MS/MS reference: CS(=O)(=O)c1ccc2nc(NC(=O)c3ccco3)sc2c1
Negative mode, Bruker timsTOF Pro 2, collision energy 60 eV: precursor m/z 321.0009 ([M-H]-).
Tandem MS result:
67.0186: 7 [C4H3O-]
132.9990: 5 [C7H3NS-]
135.0201: 100
147.0024: 15 [C7H3N2S-]
148.0103: 41 [C7H4N2S-]
162.9972: 16
174.9967: 9 [C8H3N2OS-]
242.0164: 39 [C12H6N2O2S-]
Ion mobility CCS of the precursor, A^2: 171.8
